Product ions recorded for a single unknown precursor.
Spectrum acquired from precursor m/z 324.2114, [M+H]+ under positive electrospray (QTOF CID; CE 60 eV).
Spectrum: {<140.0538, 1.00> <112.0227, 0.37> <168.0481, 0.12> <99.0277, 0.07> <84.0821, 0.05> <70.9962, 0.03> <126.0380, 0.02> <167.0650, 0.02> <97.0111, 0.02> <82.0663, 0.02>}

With [M+H]+ as the ion type, we get M = 324.2114 - 1.0073 = 323.2041.
formula_candidates=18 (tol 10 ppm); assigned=C17H29N3OS; error=+3.1 ppm; rdbe=5
Peak-by-peak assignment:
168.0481 C8H10NOS+, loss of C9H20N2
140.0538 C7H10NS+, loss of C10H20N2O
112.0227 C5H6NS+, loss of C12H24N2O
84.0821 C5H10N+, loss of C12H20N2OS; tetrahydropyridinium (piperidine type)
Each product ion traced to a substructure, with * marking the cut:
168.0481 *C(=O)CCCc1csc(C)n1
140.0538 *CCCc1csc(C)n1
112.0227 *Cc1csc(C)n1
Confirmed: Cc1nc(CCCC(=O)NC2CCN(C(C)(C)C)CC2)cs1 (C17H29N3OS).
